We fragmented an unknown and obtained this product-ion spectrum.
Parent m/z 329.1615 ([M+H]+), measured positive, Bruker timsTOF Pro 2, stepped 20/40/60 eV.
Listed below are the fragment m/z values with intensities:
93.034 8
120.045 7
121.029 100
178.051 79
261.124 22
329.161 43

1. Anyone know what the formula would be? C17H20N4O3
2. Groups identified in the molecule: amide; benzene ring; piperidine; imidazole
3. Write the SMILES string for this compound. n1(C2CCCN(C(=O)c3ccc(OCC(N)=O)cc3)C2)ccnc1
